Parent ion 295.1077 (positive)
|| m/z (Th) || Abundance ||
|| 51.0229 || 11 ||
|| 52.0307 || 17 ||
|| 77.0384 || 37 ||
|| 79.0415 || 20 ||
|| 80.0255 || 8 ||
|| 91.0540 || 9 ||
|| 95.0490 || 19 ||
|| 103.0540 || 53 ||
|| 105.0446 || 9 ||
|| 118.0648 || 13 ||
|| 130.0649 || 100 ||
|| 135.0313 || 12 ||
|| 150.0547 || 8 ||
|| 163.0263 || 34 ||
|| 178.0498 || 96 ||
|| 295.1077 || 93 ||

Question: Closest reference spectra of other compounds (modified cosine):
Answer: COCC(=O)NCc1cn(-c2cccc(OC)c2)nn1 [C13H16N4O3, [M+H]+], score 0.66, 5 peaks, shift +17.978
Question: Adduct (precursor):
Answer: [M+H]+
Question: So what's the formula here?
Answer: C17H14N2O3
Question: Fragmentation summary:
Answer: 178.0498 C9H8NO3+; 163.0263 C8H5NO3+; 135.0313 C7H5NO2+; 130.0649 C9H8N+; 118.0648 C8H8N+; 103.0540 C8H7+; 95.0490 C6H7O+; 77.0384 C6H5+
Question: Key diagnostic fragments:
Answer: 91.0540 = benzyl/tropylium; 77.0384 = phenyl
Question: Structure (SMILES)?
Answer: COc1cc2c(cc1O)N=CC1Cc3ccccc3N1C2=O
Question: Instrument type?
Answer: Orbitrap ID-X, MSn scans merged into one pseudo-MS2
Question: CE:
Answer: stepped or merged NCE 20/40/45/60
